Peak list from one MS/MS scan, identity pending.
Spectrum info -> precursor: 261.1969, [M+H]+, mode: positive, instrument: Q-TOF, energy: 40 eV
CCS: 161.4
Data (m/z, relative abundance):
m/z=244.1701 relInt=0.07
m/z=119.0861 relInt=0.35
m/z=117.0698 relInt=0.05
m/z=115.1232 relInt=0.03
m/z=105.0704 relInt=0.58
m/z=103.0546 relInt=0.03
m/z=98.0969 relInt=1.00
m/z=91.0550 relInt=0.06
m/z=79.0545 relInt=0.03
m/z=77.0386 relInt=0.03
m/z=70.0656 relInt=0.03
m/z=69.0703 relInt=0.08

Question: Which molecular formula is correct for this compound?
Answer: C16H24N2O
Question: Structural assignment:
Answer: Cc1ccccc1CCC(=O)NC1CNCCC1C
Question: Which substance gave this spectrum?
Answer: 3-(2-methylphenyl)-N-(4-methylpiperidin-3-yl)propanamide
